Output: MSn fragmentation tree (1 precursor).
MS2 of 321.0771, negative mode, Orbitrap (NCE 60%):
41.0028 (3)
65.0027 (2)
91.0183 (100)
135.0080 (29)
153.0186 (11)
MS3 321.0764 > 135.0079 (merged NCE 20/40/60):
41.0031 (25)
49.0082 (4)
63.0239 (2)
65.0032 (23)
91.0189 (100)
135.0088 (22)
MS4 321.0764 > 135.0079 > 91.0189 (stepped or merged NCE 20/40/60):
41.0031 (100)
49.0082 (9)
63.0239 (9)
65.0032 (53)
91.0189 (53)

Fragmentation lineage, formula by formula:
C19H13O5- -(C12H10O2)-> C7H3O3- -(CO2)-> C6H3O-
Question: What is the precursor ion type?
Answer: [M-H]-
Question: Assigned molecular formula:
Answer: C19H14O5
Question: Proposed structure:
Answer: O=C(COC(=O)c1ccc(O)cc1O)c1ccc2ccccc2c1
Question: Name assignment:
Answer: 2-(2-naphthyl)-2-oxoethyl 2,4-dihydroxybenzoate
